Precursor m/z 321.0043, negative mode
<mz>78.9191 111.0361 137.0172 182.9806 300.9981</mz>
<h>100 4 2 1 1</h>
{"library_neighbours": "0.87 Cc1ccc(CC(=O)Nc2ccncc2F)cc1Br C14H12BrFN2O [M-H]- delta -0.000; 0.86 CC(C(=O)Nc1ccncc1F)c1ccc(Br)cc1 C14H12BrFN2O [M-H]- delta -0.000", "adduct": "[M-H]-", "neutral_mass": "322.0117", "formula": "C14H12BrFN2O", "smiles": "Cc1c(Br)cccc1CC(=O)Nc1ccncc1F", "instrument": "Bruker timsTOF Pro 2", "collision_energy": "40 eV", "ccs": "164.8"}
